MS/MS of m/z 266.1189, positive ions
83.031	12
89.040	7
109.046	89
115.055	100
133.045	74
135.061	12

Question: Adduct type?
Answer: [M+H]+
Question: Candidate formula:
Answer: C14H16FNO3
Question: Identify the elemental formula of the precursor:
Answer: C14H17FNO3+
Question: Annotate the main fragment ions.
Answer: 135.061 C9H8F+, 133.045 C9H6F+, 109.046 C7H6F+
Question: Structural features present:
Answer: carboxylic acid; amide; benzene ring; aryl fluoride
Question: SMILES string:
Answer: CCN(CC(=O)O)C(=O)C1(c2ccccc2F)CC1
Question: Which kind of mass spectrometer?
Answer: Bruker timsTOF Pro 2
Question: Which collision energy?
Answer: 60 eV
Question: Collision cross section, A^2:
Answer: 154.4
